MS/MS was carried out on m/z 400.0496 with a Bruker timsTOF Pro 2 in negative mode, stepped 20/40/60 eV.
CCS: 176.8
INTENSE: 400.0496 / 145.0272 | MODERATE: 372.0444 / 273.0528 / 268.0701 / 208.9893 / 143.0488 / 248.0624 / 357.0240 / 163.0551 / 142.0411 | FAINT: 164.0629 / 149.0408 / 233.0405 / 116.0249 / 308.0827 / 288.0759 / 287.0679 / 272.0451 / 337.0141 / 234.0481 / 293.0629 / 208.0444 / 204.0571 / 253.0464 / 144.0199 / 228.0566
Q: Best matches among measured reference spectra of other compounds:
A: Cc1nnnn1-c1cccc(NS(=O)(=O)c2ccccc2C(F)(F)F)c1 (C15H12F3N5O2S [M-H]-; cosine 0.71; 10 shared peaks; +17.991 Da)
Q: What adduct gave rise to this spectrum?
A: [M-H]-
Q: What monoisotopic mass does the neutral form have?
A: 401.0570
Q: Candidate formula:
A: C15H11F4N5O2S
Q: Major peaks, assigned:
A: 208.9893 C7H4F3O2S-, 145.0272 C7H4F3-, 142.0411 C8H4N3-
Q: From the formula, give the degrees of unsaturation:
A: 11
Q: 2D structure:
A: Cc1nnnn1-c1ccc(F)c(NS(=O)(=O)c2ccccc2C(F)(F)F)c1
